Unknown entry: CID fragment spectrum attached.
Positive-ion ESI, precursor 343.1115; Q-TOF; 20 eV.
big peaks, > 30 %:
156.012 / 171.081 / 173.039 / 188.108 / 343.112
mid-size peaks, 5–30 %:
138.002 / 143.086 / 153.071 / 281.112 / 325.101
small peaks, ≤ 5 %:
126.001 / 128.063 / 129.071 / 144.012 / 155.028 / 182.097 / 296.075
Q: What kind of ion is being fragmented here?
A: [M+H]+
Q: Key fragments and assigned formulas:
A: 325.101 C18H17N2O2S+, 281.112 C17H17N2S+, 188.108 C12H14NO+, 171.081 C12H11O+, 156.012 C6H6NO2S+, 153.071 C12H9+, 143.086 C11H11+, 138.002 C6H4NOS+
Q: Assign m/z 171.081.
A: C12H11O+
Q: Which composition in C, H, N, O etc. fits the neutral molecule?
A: C18H18N2O3S
Q: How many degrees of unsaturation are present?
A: 11
Q: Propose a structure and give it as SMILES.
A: O=C(O)c1csc(CCNC(=O)C2CC23CCc2ccccc23)n1
